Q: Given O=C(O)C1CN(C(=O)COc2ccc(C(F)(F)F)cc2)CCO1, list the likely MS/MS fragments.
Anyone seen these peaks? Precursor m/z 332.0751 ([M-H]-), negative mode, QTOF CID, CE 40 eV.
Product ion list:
128.0710: 4; 130.0506: 14; 161.0218: 100; 166.0470: 3; 186.0532: 13
